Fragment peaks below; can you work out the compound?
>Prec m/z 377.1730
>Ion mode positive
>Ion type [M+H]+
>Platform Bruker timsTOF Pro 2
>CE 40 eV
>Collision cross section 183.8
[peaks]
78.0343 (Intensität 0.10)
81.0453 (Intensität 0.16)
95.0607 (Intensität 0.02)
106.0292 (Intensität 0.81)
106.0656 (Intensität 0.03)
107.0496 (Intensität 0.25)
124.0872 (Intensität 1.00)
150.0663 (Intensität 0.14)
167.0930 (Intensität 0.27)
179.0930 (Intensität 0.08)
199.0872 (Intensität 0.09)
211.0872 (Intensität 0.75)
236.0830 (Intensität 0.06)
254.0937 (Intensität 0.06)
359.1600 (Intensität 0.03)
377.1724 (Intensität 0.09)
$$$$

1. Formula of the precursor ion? C20H21N6O2+
2. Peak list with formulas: 211.0872 C13H11N2O+, 124.0872 C6H10N3+, 106.0292 C6H4NO+
3. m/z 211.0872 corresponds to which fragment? C13H11N2O+
4. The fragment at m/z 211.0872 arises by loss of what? C7H10N4O
5. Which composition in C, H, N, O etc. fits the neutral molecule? C20H20N6O2
6. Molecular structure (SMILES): c1cc(NC(=O)c2cccnc2)ccc1CNC(=O)N1CCn2cncc2C1
